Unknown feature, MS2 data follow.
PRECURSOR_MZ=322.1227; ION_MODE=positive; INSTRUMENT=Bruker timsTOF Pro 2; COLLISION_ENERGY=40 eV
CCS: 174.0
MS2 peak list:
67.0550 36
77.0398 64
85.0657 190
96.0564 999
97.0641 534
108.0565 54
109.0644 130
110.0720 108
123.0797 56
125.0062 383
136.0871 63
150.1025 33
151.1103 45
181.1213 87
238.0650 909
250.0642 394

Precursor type [M+H]+; M(neutral) = 322.1227 - 1.0073 = 321.1154 Da.
Formula: C15H19N3O3S, +2.2 ppm, RDBE 8 (one of 53 candidates at 10 ppm).
Sub-formulas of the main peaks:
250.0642 C11H12N3O2S+, loss of C4H8O
238.0650 C10H12N3O2S+, loss of C5H8O
136.0871 C7H10N3+, loss of C8H10O3S
125.0062 C6H5OS+, loss of C9H15N3O2
110.0720 C5H8N3+, loss of C10H12O3S
108.0565 C5H6N3+, loss of C10H14O3S
96.0564 C4H6N3+, loss of C11H14O3S
85.0657 C5H9O+, loss of C10H11N3O2S
77.0398 C6H5+, loss of C9H15N3O3S; phenyl
Candidate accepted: Cc1c(NS(=O)(=O)c2ccccc2)cnn1C1CCOCC1, C15H19N3O3S.
